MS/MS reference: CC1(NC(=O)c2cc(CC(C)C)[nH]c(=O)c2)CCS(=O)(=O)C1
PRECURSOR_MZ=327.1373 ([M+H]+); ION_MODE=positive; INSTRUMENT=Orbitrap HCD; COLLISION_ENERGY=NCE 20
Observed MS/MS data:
178.0865, 198 = C10H12NO2+; 195.1132, 30 = C10H15N2O2+; 218.0650, 22; 327.1377, 1000 = C15H23N2O4S+
